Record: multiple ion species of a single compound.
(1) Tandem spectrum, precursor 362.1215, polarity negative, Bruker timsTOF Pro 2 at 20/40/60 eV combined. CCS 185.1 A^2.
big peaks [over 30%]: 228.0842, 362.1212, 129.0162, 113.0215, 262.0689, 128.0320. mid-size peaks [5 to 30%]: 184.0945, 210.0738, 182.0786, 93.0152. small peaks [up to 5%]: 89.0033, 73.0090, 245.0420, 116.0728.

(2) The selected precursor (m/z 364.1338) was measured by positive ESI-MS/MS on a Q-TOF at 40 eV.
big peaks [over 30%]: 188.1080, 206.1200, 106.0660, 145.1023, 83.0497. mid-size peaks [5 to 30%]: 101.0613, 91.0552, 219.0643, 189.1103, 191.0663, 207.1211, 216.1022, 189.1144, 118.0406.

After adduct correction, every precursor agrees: 363.1288 from 362.1215 as [M-H]-, 363.1265 from 364.1338 as [M+H]+.
{"formula": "C19H19F2NO4", "fragments": "from the [M-H]- precursor, 262.0689 C14H10F2NO2-; 228.0842 C11H12F2NO2-; 184.0945 C10H12F2N-; 129.0162 C6H3F2O-; 113.0215 C6H3F2-", "smiles": "CC(CNC(=O)C(Oc1ccc(F)c(F)c1)c1ccccc1)CC(=O)O"}
